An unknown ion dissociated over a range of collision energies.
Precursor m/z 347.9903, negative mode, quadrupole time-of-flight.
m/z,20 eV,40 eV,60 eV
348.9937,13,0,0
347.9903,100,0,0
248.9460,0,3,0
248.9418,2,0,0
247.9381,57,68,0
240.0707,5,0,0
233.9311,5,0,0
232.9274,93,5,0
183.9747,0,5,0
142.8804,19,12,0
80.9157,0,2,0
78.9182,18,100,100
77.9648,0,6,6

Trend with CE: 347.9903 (C12H15BrNO4S-) dominant early, 78.9182 (Br-) dominant late.
ADDUCT: [M-H]-
FRAGMENTS: 247.9381 C7H7BrNO2S-, 232.9274 C7H6BrO2S-, 78.9182 Br-
FORMULA: C12H16BrNO4S
SMILES: Cc1ccc(Br)c(S(=O)(=O)NC(C(=O)O)C(C)C)c1
NAME: (2S)-2-(2-bromo-5-methylbenzenesulfonamido)-3-methylbutanoic acid
